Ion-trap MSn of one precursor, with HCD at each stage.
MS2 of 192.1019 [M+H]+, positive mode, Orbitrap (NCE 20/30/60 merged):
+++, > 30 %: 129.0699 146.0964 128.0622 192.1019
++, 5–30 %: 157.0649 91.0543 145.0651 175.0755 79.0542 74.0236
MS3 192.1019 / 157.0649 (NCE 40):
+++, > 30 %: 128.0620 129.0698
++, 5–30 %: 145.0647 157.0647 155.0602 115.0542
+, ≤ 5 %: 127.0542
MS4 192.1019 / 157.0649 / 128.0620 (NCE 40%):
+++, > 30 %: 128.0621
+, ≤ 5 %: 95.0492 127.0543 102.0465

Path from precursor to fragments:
C11H14NO2+, minus H5NO gives C11H9O+, minus CHO gives C10H8+
Q: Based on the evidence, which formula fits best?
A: C11H13NO2
Q: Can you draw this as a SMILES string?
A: c1cccc(C2CCC(C(=O)O)N2)c1
